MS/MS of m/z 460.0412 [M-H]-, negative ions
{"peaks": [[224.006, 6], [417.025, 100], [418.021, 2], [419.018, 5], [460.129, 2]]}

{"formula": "C18H16ClN7O2S2", "rdbe": "14", "smiles": "Cn1c(SCc2nnnn2-c2ccc(S(C)(=O)=O)cc2)nnc1-c1ccccc1Cl", "instrument": "Bruker timsTOF Pro 2", "collision_energy": "20 eV", "ccs": "201.8"}
